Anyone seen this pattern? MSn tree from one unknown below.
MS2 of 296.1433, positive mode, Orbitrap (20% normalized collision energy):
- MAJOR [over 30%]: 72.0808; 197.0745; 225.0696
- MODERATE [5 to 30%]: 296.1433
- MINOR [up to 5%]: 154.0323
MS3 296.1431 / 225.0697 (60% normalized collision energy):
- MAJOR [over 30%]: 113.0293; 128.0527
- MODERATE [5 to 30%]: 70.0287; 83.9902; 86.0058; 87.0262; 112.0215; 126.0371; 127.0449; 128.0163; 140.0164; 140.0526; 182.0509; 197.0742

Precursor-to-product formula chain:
C14H22N3O2S+, minus C4H9N gives C10H13N2O2S+
Adduct	[M+H]+
Formula	C14H21N3O2S
Name	N-[(2S)-1-oxo-1-(pyrrolidin-1-yl)propan-2-yl]-2-(propan-2-yl)-1,3-thiazole-5-carboxamide
Smiles	CC(NC(=O)c1cnc(C(C)C)s1)C(=O)N1CCCC1
